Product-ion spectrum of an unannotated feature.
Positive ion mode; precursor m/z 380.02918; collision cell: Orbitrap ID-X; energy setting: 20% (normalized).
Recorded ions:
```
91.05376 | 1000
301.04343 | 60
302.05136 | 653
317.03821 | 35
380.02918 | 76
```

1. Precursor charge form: [M+H]+
2. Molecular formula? C16H14ClN3O2S2
3. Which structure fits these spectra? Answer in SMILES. CS(=O)(=O)n1nc(-c2ccc(Cl)cc2)nc1SCc1ccccc1
